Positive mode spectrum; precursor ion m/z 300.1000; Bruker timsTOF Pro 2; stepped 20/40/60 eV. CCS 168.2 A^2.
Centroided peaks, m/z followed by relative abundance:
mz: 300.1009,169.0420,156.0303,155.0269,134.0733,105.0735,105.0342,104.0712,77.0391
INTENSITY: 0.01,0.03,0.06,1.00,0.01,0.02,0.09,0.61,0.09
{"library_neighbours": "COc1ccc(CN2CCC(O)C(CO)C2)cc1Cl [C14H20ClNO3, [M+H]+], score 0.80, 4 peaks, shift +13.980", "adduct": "[M+H]+", "formula": "C14H18ClNO4", "groups": "carboxylic acid, amide, methoxy, benzene ring, aryl chloride", "smiles": "c1cc(CCC(=O)N(C)C(C)C(=O)O)cc(Cl)c1OC", "name": "2-[3-(3-chloro-4-methoxyphenyl)-N-methylpropanamido]propanoic acid"}
